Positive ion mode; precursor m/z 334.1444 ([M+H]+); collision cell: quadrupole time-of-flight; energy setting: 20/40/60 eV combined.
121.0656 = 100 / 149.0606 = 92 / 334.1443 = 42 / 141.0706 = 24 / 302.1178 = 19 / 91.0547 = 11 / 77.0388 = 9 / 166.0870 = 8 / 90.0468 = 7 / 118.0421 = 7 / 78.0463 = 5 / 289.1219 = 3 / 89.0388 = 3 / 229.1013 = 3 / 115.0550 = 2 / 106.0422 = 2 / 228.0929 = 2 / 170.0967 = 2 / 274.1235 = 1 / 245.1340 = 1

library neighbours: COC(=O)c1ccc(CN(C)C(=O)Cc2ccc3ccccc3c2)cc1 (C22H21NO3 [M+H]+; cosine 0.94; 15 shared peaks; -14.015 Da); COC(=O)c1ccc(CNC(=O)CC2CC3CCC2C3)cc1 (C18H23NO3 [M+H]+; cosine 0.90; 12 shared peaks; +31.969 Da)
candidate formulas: C21H19NO3 (+1.9 ppm), C11H17F2N7O3 (+3.1 ppm), C8H21F2N7O3S (-7.0 ppm); 54 CHNOPSFCl formulas within 10 ppm
formula: C21H19NO3
smiles: COC(=O)c1ccc(CNC(=O)Cc2ccc3ccccc3c2)cc1
